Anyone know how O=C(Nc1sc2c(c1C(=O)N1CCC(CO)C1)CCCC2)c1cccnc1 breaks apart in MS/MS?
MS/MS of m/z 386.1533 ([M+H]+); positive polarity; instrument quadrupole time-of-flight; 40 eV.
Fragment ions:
78.0342 8 C5H4N+
84.0808 10 C5H10N+
102.0915 74 C5H12NO+
106.0289 60 C6H4NO+
285.0694 100 C15H13N2O2S+
287.0692 7
CCS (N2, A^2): 194.5
